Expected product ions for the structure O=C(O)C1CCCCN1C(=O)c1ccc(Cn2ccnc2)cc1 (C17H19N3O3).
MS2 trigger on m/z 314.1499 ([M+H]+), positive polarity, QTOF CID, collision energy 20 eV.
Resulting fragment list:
# major, 30-100%
246.1131, 314.1502
# moderate, 5-30%
128.0709, 174.1277, 185.0717, 202.1233, 203.0820, 218.1184
# minor, 0-5%
69.0446, 91.0545
Ion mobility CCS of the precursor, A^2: 184.8
